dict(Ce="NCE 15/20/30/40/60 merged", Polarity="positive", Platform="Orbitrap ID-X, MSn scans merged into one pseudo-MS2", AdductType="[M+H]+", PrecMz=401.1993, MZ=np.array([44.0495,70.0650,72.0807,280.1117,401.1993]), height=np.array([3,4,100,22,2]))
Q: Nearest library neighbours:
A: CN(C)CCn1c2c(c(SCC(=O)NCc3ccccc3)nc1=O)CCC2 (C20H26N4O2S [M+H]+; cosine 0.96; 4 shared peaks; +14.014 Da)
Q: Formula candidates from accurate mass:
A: C18H34F2O3S2 (+0.7 ppm), C18H32ClF3N2S (-1.6 ppm), C20H30ClFN2O3 (-2.2 ppm), C21H28N4O2S (-3.2 ppm); 48 CHNOPSFCl formulas within 5 ppm
Q: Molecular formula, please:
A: C21H28N4O2S
Q: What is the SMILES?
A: Cc1cccc(NC(=O)CSc2nc(=O)n(CCN(C)C)c3c2CCC3)c1C
